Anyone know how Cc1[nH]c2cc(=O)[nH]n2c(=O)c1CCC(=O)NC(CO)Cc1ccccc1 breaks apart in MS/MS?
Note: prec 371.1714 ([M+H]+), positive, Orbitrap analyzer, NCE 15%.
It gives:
strong (>30%): 220.0716 [C10H10N3O3+] 353.1606 [C19H21N4O3+] 152.1070 [C9H14NO+]
medium (5-30%): 371.1712 [C19H23N4O4+]
weak (<5%): 178.0616 [C8H8N3O2+] 219.0878 [C10H11N4O2+]
